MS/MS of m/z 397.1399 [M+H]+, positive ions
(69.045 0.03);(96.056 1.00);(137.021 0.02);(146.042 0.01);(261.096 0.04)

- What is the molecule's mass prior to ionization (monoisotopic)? 396.1322
- Determine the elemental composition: C17H16F4N6O
- What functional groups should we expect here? tertiary amine; benzene ring; pyrrolidine; trifluoromethyl; aryl fluoride
- Assigned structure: Cn1ncc(CN2CCC(c3nc(-c4cccc(F)c4)no3)(C(F)(F)F)C2)n1
- Which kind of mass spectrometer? Bruker timsTOF Pro 2
- Energy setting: 40 eV
- Collision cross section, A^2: 183.8
